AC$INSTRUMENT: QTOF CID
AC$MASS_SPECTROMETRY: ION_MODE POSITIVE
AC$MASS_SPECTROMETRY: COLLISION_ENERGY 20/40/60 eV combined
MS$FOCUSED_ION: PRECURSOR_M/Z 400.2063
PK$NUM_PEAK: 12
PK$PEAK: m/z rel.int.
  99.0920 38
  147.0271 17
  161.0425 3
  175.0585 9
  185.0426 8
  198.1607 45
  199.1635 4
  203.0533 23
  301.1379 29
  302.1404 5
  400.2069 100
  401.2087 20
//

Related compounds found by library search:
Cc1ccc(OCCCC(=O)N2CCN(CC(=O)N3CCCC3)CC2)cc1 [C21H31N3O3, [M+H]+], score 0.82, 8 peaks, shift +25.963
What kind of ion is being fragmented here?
[M+H]+
exact_mass_neutral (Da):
399.1980
Formula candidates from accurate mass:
C19H30FN3O3S (-0.4 ppm), C22H29N3O2S (+2.4 ppm), C17H27F2N7S (-6.6 ppm), C14H27F6N3O3 (+8.4 ppm); 76 CHNOPSFCl formulas within 10 ppm
Molecular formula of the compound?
C22H29N3O2S
Note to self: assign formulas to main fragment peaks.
301.1379 C17H21N2OS+, 203.0533 C12H11OS+, 198.1607 C10H20N3O+, 147.0271 C9H7S+, 99.0920 C5H11N2+
SMILES:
O=C(CCCc1csc2ccccc12)N1CCN(CC(=O)N2CCCC2)CC1
